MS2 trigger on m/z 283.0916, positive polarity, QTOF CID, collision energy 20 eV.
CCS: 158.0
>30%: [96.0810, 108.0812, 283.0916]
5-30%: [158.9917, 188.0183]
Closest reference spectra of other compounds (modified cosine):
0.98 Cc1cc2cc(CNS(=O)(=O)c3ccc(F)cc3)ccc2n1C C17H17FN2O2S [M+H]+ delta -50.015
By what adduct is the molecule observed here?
[M+H]+
Possible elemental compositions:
C13H15FN2O2S (+1.8 ppm), C10H16F2N2O3S (-2.3 ppm), C13H10N6O2 (-7.8 ppm), C10H19O7P (-8.9 ppm); 35 CHNOPSFCl formulas within 10 ppm
Composition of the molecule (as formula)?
C13H15FN2O2S
Identify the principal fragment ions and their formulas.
188.0183 C7H7FNO2S+, 108.0812 C7H10N+, 96.0810 C6H10N+
Report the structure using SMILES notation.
N#CCCN(CC1CC1)S(=O)(=O)c1ccccc1F
